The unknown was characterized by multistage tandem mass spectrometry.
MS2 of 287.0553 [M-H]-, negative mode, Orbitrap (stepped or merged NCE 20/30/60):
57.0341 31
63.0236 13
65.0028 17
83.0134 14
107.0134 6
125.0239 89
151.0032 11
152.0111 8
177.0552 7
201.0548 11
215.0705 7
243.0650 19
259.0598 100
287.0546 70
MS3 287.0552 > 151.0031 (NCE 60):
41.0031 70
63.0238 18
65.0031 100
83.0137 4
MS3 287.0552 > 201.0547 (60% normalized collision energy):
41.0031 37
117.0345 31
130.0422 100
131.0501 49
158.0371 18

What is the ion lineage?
C15H11O6- -(C8H8O2)-> C7H3O4-
C15H11O6- -(C3H2O3)-> C12H9O3-
formula	C15H12O6
class	Phenylpropanoids and polyketides > Flavonoids > Flavans
smiles	O=C1c2c(O)cc(O)cc2OC(c2ccc(O)cc2)C1O
name	aromadendrin
reported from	Maclura cochinchinensis, Annona muricata, Prunus persica and 43 more
